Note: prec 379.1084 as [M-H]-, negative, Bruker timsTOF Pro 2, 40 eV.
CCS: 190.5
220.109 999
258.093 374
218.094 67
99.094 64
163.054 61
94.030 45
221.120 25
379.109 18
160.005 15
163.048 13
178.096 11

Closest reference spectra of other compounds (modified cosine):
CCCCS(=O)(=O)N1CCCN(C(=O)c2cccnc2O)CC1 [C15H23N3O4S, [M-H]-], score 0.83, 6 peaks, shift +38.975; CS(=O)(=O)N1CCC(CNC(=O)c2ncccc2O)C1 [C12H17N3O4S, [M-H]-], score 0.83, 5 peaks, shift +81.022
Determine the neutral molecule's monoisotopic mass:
380.1154
Possible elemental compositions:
C15H28Cl2F2O2S (+0.4 ppm), C16H20N4O5S (+0.6 ppm), C19H22ClFN2OS (+8.3 ppm), C19H22F2N2S2 (-9.4 ppm); 148 CHNOPSFCl formulas within 10 ppm
Formula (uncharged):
C16H20N4O5S
Which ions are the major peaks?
258.093 C10H16N3O3S-; 220.109 C11H14N3O2-; 218.094 C11H12N3O2-
Enter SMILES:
c1cc(C(=O)N2CCCN(S(=O)(=O)c3c(C)noc3C)CC2)cnc1O
